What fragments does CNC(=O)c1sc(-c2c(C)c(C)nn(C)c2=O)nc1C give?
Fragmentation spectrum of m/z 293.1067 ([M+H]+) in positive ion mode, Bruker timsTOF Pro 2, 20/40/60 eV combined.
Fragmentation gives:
STRONG: 164.083 293.107 | MEDIUM: 207.059 234.070 236.085 262.065 | WEAK: 70.995 138.038
Collision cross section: 164.0
